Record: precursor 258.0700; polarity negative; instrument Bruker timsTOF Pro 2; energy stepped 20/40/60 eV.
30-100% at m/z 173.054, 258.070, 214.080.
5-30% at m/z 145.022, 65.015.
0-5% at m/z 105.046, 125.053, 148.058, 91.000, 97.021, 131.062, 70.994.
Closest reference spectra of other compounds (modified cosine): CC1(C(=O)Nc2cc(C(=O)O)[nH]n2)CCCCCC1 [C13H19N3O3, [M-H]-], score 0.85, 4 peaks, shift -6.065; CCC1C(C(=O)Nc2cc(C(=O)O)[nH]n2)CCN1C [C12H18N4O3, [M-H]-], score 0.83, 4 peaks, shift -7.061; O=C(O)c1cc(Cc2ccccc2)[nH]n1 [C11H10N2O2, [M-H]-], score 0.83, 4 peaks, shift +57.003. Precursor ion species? [M-H]-. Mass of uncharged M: 259.0768. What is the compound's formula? C10H11F2N3O3. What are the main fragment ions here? 214.080 C9H10F2N3O-, 148.058 C6H8F2NO-, 65.015 C3HN2-. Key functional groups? carboxylic acid, amide, pyrazole. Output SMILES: O=C(O)c1cc(NC(=O)C2(C(F)F)CCC2)n[nH]1.
